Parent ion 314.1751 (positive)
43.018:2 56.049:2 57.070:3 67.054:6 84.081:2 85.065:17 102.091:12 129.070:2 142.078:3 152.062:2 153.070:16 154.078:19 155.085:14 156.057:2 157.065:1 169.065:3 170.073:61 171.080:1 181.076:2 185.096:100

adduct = [M+H]+
formula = C19H23NO3
fragments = 185.096 C13H13O+; 170.073 C12H10O+; 154.078 C12H10+; 153.070 C12H9+; 85.065 C5H9O+
diagnostic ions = 57.070 = butyl cation
smiles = c1c(OC)ccc2cc(C(C)C(=O)NCC3CCCO3)ccc12
instrument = Orbitrap ID-X
collision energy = NCE 60
